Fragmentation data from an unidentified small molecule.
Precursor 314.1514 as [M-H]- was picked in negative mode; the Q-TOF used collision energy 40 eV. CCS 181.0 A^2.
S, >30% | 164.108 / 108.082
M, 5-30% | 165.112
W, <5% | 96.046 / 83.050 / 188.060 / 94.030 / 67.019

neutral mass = 315.1583
precursor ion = C17H20N3O3-
fragments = 164.108 C10H14NO-, 108.082 C7H10N-, 96.046 C5H6NO-
formula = C17H21N3O3
rdbe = 9
groups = methoxy, urea, pyridine, furan
smiles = COc1ccc(NC(=O)N(Cc2ccco2)C2CCCC2)cn1
